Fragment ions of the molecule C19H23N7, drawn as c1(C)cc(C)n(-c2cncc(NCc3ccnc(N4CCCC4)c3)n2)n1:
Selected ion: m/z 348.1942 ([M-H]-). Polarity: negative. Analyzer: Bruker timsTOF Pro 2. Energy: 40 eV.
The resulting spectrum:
Intense, 30-100%: m/z 95.0605 [C5H7N2-]	147.0922 [C9H11N2-]	348.1972
Moderate, 5-30%: m/z 92.0258 [C4H2N3-]	106.0423 [C5H4N3-]	131.0492 [C7H5N3-]	173.0825 [C9H9N4-]	186.0757
Faint, 0-5%: m/z 146.0714 [C8H8N3-]
